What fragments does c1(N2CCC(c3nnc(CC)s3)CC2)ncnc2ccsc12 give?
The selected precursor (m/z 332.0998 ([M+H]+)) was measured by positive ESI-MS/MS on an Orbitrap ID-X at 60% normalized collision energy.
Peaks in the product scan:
155.064 12
164.028 100
181.079 36
216.059 5
218.075 33
245.086 40
289.058 4
332.100 19
